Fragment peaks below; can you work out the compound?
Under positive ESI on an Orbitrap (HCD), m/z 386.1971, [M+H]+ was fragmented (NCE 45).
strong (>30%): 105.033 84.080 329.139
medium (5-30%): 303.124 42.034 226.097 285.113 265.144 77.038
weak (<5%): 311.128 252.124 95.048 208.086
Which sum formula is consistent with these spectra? C23H23N5O
Give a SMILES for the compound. Cc1ccc2nc(N3CCN(C)CC3)c(-c3noc(-c4ccccc4)n3)cc2c1
